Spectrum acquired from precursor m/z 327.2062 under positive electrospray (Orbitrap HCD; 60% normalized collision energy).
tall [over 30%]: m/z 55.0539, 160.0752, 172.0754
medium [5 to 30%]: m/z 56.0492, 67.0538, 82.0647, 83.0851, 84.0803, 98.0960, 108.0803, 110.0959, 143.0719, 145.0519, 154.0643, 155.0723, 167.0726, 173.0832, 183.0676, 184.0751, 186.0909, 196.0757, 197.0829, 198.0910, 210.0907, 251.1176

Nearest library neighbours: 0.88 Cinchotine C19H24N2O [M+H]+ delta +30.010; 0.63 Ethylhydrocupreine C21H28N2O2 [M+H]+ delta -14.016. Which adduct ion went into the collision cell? [M+H]+. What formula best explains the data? C20H26N2O2. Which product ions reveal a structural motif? 84.0803 = tetrahydropyridinium (piperidine type). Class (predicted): Cinchona alkaloids. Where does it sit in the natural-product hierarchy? Alkaloids; Tryptophan alkaloids. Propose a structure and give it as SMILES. CCC1CN2CCC1CC2C(O)c1ccnc2ccc(OC)cc12. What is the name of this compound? hydroquinidine. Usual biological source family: Rubiaceae.
